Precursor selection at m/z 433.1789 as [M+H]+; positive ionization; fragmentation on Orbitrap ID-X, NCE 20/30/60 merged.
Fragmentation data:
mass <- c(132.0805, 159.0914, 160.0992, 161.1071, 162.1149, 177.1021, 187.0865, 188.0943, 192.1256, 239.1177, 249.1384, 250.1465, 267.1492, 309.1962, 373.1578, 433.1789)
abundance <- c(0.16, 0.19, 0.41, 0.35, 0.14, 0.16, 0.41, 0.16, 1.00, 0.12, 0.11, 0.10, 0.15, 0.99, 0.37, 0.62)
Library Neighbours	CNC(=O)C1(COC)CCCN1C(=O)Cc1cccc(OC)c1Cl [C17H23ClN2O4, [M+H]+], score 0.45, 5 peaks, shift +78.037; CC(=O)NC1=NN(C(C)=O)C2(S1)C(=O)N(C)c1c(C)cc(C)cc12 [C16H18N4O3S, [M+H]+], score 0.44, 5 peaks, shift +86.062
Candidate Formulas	C22H28N2O5S (-0.6 ppm), C11H24F3N10O3P (-1.5 ppm), C15H31ClFN4O5P (+2.7 ppm), C13H28N4O12 (+2.9 ppm); 94 CHNOPSFCl formulas within 5 ppm
Formula	C22H28N2O5S
Fragments	192.1256 C11H16N2O+; 187.0865 C11H11N2O+; 160.0992 C10H12N2+
Smiles	CCCOc1ccc(S(=O)(=O)Nc2ccc3c(c2)N(C(=O)COC)CCC3)cc1C
